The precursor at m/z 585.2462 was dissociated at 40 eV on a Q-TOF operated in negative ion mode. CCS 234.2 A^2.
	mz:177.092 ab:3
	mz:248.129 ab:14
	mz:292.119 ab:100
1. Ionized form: [2M-H]-
2. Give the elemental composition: C15H19NO5
3. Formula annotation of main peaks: 292.119 C15H18NO5-, 248.129 C14H18NO3-
4. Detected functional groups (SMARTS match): carboxylic acid, amide, benzene ring
5. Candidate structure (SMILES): CC(NC(=O)c1cccc(OCC2CCCO2)c1)C(=O)O
